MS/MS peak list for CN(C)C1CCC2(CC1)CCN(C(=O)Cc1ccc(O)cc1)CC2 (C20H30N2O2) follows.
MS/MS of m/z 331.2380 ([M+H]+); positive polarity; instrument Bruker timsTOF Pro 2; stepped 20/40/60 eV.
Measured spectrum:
Product m/z;rel. int. (%)
77.0386;3.7
79.0544;3.0
81.0699;4.8
93.0704;2.3
107.0497;32.8
110.0970;3.6
123.1173;2.0
152.1440;23.5
286.1805;21.5
331.2389;100.0
Ion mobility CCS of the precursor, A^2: 183.0
